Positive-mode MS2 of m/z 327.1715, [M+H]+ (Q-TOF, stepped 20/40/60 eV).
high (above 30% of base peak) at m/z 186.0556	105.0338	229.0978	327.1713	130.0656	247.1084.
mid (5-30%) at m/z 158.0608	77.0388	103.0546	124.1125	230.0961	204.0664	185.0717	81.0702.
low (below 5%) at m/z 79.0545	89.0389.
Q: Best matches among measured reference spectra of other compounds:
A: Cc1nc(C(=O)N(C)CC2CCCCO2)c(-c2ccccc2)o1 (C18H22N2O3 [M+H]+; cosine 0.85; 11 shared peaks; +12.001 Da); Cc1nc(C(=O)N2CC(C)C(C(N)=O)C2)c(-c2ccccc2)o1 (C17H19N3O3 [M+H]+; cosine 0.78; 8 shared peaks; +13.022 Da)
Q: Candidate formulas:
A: C17H27O4P (-1.4 ppm), C18H27ClO3 (-2.0 ppm), C19H22N2O3 (+3.6 ppm), C11H27ClN6OS (-4.1 ppm); 39 CHNOPSFCl formulas within 10 ppm
Q: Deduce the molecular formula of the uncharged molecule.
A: C19H22N2O3
Q: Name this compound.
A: 9-(2-methyl-5-phenyl-1,3-oxazole-4-carbonyl)-6-oxa-9-azaspiro[4.5]decane
Q: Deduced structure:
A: Cc1nc(C(=O)N2CCOC3(CCCC3)C2)c(-c2ccccc2)o1
